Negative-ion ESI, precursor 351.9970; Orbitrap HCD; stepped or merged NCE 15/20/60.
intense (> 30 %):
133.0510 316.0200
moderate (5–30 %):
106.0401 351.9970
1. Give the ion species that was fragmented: [M+Cl]-
2. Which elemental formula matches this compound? C13H12BrN5
3. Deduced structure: Cc1nnc2ccc(NCc3ccc(Br)cc3)nn12
